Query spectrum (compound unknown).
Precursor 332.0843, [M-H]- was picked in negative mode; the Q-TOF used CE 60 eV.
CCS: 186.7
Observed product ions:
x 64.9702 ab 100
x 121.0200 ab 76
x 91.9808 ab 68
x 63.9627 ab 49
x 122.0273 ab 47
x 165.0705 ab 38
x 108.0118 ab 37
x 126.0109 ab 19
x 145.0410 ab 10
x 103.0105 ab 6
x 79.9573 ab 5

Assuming [M-H]-, subtracting the adduct gives 332.0843 + 1.0073 = 333.0916 Da for the neutral.
Accurate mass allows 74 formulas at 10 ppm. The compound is C13H20ClN3O3S (+0.6 ppm, 5 rings plus double bonds).
Peak-by-peak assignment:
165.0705 C5H13N2O2S-, loss of C8H6ClNO
145.0410 C8H5N2O-, loss of C5H14ClNO2S
126.0109 C6H5ClN-, loss of C7H14N2O3S
122.0273 C3H8NO2S-, loss of C10H11ClN2O
121.0200 C3H7NO2S-, loss of C10H12ClN2O
108.0118 C2H6NO2S-, loss of C11H13ClN2O
91.9808 CH2NO2S-, loss of C12H17ClN2O
64.9702 HO2S-, loss of C13H18ClN3O
63.9627 O2S-, loss of C13H19ClN3O
Substructures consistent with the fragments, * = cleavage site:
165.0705 *N(CCC)S(=O)(=O)N(C)C
126.0109 *Nc1ccc(Cl)cc1
122.0273 *N(CCC)S(*)(=O)=O
121.0200 *N(CCC)S(*)(=O)=O
What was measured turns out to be C(C)CN(CC(=O)Nc1ccc(Cl)cc1)S(=O)(=O)N(C)C, i.e. C13H20ClN3O3S.
